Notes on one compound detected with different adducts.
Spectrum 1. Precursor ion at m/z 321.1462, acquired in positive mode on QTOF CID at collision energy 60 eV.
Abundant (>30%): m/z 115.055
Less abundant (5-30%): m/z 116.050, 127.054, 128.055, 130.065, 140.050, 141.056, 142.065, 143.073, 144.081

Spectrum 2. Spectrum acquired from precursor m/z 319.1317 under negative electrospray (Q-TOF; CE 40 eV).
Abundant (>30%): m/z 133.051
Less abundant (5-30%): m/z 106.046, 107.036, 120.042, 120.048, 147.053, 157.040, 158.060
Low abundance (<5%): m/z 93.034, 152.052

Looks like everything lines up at 320.1389 from 321.1462 as [M+H]+; 320.1390 from 319.1317 as [M-H]- neutral.
Q: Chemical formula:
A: C17H16N6O
Q: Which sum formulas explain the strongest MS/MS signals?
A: from the [M-H]- precursor, 158.060 C10H8NO-; 147.053 C6H5N5-; 133.051 C6H5N4-; 120.042 C5H4N4-
Q: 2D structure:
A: COc1cc(CNc2cc(C)nc3ncnn23)c2ccccc2n1
